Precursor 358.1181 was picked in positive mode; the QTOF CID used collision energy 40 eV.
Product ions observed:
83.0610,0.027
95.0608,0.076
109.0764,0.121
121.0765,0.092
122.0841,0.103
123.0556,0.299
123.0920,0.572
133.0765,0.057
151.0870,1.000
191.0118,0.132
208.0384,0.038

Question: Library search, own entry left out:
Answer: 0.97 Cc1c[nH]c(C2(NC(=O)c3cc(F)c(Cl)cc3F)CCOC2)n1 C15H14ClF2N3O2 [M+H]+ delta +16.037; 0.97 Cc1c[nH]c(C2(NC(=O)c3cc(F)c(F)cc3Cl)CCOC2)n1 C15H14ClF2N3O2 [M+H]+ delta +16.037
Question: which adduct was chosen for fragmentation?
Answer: [M+H]+
Question: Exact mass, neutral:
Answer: 357.1100
Question: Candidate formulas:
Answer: C16H15F4N3O2 (+2.2 ppm), C14H21ClN5O2P (-3.7 ppm), C16H18F3N3OS (-4.0 ppm); 91 CHNOPSFCl formulas within 10 ppm
Question: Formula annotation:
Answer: C16H15F4N3O2
Question: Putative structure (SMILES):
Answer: Cc1c[nH]c(C2(NC(=O)c3cccc(C(F)(F)F)c3F)CCOC2)n1
